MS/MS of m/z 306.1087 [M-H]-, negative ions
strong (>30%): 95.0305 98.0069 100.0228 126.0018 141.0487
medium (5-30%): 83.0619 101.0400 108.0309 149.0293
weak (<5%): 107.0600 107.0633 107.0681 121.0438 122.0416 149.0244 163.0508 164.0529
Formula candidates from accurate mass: C15H18FN3OS (+1.7 ppm), C14H17N3O5 (-2.7 ppm), C14H23ClFNOS (-4.3 ppm), C13H22ClNO5 (-8.7 ppm), C15H15F2N3O2 (+8.9 ppm); 36 CHNOPSFCl formulas within 10 ppm
What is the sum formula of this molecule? C15H18FN3OS
Annotated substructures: urea, benzene ring, thiazole, aryl fluoride
Annotated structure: Cc1ncc(C(C)NC(=O)NC(C)c2ccc(F)cc2)s1
Proper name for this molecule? 1-[(1R)-1-(4-fluorophenyl)ethyl]-3-[1-(2-methyl-1,3-thiazol-5-yl)ethyl]urea
Instrument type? Bruker timsTOF Pro 2
CE: 40 eV
Collision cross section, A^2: 174.8
